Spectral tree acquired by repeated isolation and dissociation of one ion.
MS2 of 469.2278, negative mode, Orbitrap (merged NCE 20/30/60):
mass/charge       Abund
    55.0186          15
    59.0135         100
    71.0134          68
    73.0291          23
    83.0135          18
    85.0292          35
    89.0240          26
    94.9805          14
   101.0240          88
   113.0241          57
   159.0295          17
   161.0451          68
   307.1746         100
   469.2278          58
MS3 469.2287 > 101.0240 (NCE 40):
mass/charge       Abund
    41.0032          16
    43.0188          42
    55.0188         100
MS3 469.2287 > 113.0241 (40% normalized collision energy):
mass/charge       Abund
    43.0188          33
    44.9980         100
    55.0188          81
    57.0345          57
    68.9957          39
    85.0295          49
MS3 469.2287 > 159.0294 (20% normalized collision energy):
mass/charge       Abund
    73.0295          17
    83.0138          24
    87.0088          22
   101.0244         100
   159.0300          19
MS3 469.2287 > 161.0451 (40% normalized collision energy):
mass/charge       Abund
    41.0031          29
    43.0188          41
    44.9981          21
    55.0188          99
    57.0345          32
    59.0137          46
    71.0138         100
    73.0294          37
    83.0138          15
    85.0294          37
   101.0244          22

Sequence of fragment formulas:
C20H37O12- -(C16H32O9)-> C4H5O3-
C20H37O12- -(C15H32O9)-> C5H5O3-
C20H37O12- -(C14H30O7)-> C6H7O5-
C20H37O12- -(C14H28O7)-> C6H9O5-
Adduct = [M-H]-
Formula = C20H38O12
Smiles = CC(C)CCC(O)CCOC1OC(CO)C(O)C(O)C1OC1OC(CO)C(O)C(O)C1O
